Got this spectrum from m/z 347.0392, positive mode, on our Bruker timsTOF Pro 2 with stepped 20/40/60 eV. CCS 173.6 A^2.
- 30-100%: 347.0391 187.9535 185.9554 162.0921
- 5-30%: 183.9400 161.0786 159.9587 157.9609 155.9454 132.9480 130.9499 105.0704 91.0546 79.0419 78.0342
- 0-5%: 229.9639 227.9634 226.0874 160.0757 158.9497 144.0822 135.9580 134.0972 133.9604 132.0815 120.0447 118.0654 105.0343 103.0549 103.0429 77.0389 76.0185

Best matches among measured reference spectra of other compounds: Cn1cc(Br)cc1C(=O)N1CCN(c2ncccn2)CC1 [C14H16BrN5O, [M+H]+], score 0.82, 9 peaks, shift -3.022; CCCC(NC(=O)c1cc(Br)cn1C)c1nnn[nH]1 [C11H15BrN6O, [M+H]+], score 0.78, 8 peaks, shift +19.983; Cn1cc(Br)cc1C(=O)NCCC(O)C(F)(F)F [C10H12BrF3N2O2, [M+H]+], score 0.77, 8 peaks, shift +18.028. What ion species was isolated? [M+H]+. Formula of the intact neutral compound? C16H15BrN2O2. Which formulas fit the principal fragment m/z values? 185.9554 C6H5BrNO+, 162.0921 C10H12NO+, 157.9609 C5H5BrN+, 155.9454 C5H3BrN+, 91.0546 C7H7+. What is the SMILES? n1cc(Br)cc(C(=O)N2CCOC(c3ccccc3)C2)c1. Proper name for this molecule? 4-(5-bromopyridine-3-carbonyl)-2-phenylmorpholine.
